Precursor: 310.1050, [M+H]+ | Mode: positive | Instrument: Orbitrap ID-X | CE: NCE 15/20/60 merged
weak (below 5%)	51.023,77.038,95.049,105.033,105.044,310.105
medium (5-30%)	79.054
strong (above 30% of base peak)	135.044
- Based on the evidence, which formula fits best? C16H14F3NO2
- Resolved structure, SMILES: FC(F)(F)c1ccccc1CNCc1ccc2c(c1)OCO2
